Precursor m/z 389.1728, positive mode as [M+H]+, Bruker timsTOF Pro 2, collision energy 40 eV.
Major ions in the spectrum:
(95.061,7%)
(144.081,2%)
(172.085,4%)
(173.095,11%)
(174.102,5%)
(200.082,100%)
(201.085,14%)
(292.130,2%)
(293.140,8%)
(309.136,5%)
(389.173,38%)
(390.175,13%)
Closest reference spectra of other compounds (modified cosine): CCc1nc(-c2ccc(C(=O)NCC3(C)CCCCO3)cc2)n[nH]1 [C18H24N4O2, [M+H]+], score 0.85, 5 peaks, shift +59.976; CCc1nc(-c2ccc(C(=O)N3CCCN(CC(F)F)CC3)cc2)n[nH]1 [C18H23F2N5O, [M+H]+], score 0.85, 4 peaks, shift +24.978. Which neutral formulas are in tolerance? C18H21FN6O3 (-1.0 ppm), C21H20N6O2 (+1.9 ppm), C16H33ClO6S (-8.0 ppm); 109 CHNOPSFCl formulas within 10 ppm. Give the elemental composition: C21H20N6O2. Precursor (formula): C21H21N6O2+. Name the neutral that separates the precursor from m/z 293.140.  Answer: C4H4N2O. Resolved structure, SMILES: Cc1cc(C)n(-c2ccc(C(=O)Nc3ccc(Oc4cc(C)[nH]n4)cc3)cn2)n1.
